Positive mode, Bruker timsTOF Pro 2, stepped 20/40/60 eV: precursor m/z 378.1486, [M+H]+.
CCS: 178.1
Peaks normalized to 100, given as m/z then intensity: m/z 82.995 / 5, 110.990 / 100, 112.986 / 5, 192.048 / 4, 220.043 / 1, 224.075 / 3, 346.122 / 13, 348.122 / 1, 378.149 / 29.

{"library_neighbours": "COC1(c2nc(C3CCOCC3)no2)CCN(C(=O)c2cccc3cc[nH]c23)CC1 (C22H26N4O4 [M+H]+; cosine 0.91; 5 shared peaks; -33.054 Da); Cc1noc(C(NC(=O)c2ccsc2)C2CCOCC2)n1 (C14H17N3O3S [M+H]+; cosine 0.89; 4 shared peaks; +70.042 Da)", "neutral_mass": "377.1409", "formula": "C18H23N3O4S", "smiles": "COC1(c2nc(C3CCOCC3)no2)CCN(C(=O)c2ccsc2)CC1", "name": "4-methoxy-4-[3-(oxan-4-yl)-1,2,4-oxadiazol-5-yl]-1-(thiophene-3-carbonyl)piperidine"}
